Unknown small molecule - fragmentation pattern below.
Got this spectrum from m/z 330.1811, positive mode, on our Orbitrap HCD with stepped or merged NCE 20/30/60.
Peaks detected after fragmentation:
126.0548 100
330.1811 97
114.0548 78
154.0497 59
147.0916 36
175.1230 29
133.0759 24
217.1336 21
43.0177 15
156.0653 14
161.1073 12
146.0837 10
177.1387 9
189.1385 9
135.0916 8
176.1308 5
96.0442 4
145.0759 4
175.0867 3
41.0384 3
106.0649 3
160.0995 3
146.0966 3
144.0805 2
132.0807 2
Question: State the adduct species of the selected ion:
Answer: [M+H]+
Question: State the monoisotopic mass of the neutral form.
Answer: 329.1739
Question: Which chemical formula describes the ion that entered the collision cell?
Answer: C18H24N3O3+
Question: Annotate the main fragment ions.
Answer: 175.1230 C11H15N2+; 154.0497 C7H8NO3+; 147.0916 C9H11N2+; 126.0548 C6H8NO2+; 114.0548 C5H8NO2+
Question: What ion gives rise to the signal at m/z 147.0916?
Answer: C9H11N2+
Question: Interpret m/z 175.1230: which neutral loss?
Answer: C7H9NO3
Question: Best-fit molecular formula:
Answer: C18H23N3O3
Question: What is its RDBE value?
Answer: 9
Question: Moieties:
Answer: amide; aniline nitrogen; benzene ring
Question: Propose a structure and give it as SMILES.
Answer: Cc1cc(COCC(=O)N2c3ccccc3N(C)CCC2C)no1
